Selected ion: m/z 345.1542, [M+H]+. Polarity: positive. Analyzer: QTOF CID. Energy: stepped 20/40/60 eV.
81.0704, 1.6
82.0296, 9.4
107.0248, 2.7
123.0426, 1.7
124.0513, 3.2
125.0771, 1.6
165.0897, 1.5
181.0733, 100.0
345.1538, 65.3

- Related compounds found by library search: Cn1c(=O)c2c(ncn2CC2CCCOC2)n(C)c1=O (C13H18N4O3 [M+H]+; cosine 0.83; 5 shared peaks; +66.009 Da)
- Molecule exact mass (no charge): 344.1460
- Formula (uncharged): C15H19F3N4O2
- DBE: 7
- Give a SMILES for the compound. Cn1c(NC2CCCCC2CC(F)(F)F)c(C#N)c(=O)n(C)c1=O
